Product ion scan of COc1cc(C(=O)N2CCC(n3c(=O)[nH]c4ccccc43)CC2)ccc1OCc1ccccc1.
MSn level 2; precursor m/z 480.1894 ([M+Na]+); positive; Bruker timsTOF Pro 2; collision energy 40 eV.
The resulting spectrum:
480.189 (57); 390.133 (6); 389.136 (100); 388.128 (56); 388.116 (8); 360.145 (4); 360.131 (21); 360.121 (4); 359.126 (7); 238.093 (4); 184.060 (7); 183.059 (3); 173.022 (4); 141.125 (2); 141.116 (3)
